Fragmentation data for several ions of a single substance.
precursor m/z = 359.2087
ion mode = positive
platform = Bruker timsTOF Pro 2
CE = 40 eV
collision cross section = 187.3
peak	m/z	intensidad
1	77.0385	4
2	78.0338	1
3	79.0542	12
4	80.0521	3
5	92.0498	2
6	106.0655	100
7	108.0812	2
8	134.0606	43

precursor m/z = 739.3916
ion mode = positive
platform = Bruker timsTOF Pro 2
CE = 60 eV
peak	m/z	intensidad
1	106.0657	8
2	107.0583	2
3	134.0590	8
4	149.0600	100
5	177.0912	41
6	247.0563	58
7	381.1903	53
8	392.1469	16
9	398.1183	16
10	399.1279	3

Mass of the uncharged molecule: 358.2014 from 359.2087 as [M+H]+; 358.2012 from 739.3916 as [2M+Na]+.
Predicted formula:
C19H26N4O3
Write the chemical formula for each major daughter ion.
from the [2M+Na]+ precursor, 381.1903 C19H26N4NaO3+; 134.0590 C8H8NO+; 106.0657 C7H8N+
Annotated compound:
1-cyclopropyl-N-[(oxan-4-yl)[3-(propan-2-yl)-1,2,4-oxadiazol-5-yl]methyl]-1H-pyrrole-2-carboxamide
Which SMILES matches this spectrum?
C(NC(=O)c1cccn1C1CC1)(c1nc(C(C)C)no1)C1CCOCC1
